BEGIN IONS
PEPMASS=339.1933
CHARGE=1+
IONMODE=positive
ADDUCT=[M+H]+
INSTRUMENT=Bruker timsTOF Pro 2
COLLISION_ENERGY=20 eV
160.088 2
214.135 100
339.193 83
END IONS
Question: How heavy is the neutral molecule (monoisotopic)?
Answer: 338.1855
Question: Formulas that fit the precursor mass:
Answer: C18H22N6O (+1.5 ppm), C15H26N6OS (-8.4 ppm), C18H27FN2OS (+9.5 ppm); 36 CHNOPSFCl formulas within 10 ppm
Question: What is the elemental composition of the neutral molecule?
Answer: C18H22N6O
Question: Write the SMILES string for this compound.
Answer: CNC(=O)c1ccn(C2CCCN(c3cc(C)nc(C)c3C#N)C2)n1
Question: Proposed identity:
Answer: 1-[1-(3-cyano-2,6-dimethylpyridin-4-yl)piperidin-3-yl]-N-methyl-1H-pyrazole-3-carboxamide
